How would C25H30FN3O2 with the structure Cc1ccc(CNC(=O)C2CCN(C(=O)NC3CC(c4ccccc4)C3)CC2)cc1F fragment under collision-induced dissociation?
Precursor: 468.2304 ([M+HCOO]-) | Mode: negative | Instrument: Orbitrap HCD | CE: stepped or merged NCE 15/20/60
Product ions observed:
44.9977 1000, 249.1408 306, 295.1457 36, 422.2254 74, 468.2305 32
